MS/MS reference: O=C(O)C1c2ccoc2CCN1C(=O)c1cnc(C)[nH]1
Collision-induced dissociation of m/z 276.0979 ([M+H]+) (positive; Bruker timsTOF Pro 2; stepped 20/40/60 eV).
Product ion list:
DOMINANT [30-100%]: 109.0406 [C5H5N2O+]. INTERMEDIATE [5-30%]: 81.0460 [C4H5N2+] / 122.0610 [C7H8NO+] / 126.0671 [C5H8N3O+] / 138.0671 [C6H8N3O+] / 151.0398 [C8H7O3+] / 168.0664 [C8H10NO3+] / 230.0931 [C12H12N3O2+] / 276.0992 [C13H14N3O4+]. MINOR [0-5%]: 77.0399 [C6H5+] / 105.0344 [C7H5O+] / 123.0520 / 127.0530.
Collision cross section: 162.6
